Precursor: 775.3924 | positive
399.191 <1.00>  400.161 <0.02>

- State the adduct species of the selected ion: [2M+Na]+
- Which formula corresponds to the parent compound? C21H24N6O
- RDBE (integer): 13
- MS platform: Bruker timsTOF Pro 2
- Which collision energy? 40 eV
- CCS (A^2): 265.6
